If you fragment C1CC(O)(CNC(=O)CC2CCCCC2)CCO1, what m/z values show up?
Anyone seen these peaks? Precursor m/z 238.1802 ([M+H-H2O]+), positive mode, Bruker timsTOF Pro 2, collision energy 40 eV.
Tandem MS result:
142.1224	35
114.0916	262
97.1018	999
97.0644	707
96.0803	373
94.0649	178
84.0810	266
83.0855	92
81.0570	44
80.0508	28
79.0535	171
77.0381	115
69.0704	193
67.0556	225
CCS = 164.2
